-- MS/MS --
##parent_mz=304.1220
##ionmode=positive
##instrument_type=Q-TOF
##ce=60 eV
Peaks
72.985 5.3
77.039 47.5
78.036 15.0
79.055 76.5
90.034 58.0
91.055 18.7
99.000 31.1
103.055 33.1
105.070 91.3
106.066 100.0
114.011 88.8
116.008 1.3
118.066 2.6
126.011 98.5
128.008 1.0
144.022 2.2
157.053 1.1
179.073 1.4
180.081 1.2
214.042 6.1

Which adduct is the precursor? [M+H]+
Neutral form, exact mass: 303.1138
Calculated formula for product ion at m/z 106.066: C7H8N+
Precursor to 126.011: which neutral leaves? C10H14N2O
Indicative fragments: 91.055 = benzyl/tropylium, 77.039 = phenyl
Which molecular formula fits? C16H18ClN3O
Substructures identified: amide; tertiary amine; benzene ring; pyridine; aryl chloride
Q: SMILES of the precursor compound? CN(Cc1ncccc1Cl)C(CC(N)=O)c1ccccc1
